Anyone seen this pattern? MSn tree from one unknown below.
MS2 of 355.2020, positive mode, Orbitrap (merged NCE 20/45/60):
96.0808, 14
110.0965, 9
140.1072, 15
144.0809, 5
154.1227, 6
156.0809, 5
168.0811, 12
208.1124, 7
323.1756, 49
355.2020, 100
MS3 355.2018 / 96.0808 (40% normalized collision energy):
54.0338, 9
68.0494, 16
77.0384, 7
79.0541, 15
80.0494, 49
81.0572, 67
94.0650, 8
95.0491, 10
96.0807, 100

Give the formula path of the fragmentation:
C21H27N2O3+, minus C15H17NO3 gives C6H10N+
Q: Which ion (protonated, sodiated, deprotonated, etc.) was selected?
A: [M+H]+
Q: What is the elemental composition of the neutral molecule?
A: C21H26N2O3
Q: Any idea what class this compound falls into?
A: Alkaloids and derivatives > Aspidospermatan-type alkaloids
Q: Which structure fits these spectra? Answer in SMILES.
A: COC(=O)C1=C2Nc3ccccc3C23CCN2CCCC(C(C)O)(C1)C23
Q: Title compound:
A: Minovincinine
Q: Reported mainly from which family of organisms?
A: Apocynaceae
